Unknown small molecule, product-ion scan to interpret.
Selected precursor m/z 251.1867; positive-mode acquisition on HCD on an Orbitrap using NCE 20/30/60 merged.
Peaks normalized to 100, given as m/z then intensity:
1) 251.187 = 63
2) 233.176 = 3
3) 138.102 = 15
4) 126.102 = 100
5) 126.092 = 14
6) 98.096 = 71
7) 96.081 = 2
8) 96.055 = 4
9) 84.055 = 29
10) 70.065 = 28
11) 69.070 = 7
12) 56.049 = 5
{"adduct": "[M+H]+", "formula": "C13H22N4O", "smiles": "CC(C)c1cc(NC(=O)C2(C)CCCNC2)n[nH]1"}
